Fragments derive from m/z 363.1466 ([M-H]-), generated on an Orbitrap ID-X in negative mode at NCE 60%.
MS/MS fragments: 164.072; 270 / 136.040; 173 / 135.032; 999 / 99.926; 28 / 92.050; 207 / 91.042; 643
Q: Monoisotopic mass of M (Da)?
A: 364.1535
Q: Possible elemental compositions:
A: C20H20N4O3 (+0.9 ppm), C17H21FN4O4 (-2.2 ppm), C19H24O7 (+4.6 ppm); 42 CHNOPSFCl formulas within 5 ppm
Q: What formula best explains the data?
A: C20H20N4O3
Q: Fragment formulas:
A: 164.072 C9H10NO2-, 136.040 C7H6NO2-, 135.032 C7H5NO2-, 92.050 C6H6N-, 91.042 C6H5N-
Q: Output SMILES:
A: CCOC(=O)c1ccc(NC(=O)NCc2ccc(-n3cccn3)cc2)cc1
